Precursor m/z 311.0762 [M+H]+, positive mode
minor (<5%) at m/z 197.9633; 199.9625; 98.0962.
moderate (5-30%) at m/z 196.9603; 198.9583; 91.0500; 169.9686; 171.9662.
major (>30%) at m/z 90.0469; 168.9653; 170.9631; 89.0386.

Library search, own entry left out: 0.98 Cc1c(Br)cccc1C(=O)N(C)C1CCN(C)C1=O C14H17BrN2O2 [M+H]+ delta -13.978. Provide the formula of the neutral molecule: C14H19BrN2O. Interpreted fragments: 168.9653 C7H6Br+; 90.0469 C7H6+; 89.0386 C7H5+. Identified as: 3-bromo-2-methyl-N-[(piperidin-3-yl)methyl]benzamide. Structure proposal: Cc1c(Br)cccc1C(=O)NCC1CCCNC1. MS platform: Bruker timsTOF Pro 2. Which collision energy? 60 eV. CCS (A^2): 167.7.
